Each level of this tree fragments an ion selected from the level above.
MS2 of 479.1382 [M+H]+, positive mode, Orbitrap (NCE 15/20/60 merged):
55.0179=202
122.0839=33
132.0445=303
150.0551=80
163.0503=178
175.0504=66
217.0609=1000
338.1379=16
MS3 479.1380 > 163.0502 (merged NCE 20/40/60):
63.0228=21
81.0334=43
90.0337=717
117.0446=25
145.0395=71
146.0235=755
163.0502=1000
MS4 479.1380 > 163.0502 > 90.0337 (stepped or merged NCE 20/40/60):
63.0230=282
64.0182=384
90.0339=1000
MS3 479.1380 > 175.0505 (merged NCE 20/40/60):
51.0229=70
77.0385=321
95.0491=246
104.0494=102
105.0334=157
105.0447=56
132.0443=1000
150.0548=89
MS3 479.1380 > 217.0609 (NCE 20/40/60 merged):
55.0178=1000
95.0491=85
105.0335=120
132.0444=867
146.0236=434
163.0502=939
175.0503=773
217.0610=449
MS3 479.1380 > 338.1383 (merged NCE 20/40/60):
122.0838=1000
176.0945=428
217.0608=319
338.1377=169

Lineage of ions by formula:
C24H23N4O5S+ -(C16H16N2O3S)-> C8H7N2O2+
C24H23N4O5S+ -(C15H16N2O3S)-> C9H7N2O2+
C24H23N4O5S+ -(C13H14N2O2S)-> C11H9N2O3+
Q: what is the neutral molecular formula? C24H22N4O5S. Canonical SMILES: Cc1ccc(NC(=O)CCn2c(=O)[nH]c(=O)c3ccccc32)cc1NS(=O)(=O)c1ccccc1.
